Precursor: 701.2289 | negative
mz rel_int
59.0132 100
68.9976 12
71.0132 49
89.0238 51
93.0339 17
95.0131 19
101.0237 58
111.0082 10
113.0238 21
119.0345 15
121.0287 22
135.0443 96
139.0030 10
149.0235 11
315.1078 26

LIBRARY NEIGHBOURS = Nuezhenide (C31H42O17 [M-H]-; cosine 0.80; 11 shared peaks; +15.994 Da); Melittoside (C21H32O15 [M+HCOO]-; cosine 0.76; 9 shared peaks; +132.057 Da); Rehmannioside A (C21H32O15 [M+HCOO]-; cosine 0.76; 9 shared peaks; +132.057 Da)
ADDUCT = [M-H]-
FORMULA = C31H42O18
CLASS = Lipids and lipid-like molecules > Saccharolipids
SMILES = OC1C(O)C(CO)OC(OC2OC=C(C(=O)OC)C(CC(=O)OCC3OC(OCCc4ccc(O)c(O)c4)C(O)C(O)C3O)C2=CC)C1O
NAME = Neonuezhenide
REPORTED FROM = Ligustrum lucidum, Ligustrum japonicum
INSTRUMENT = Orbitrap ID-X
COLLISION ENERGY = NCE 60
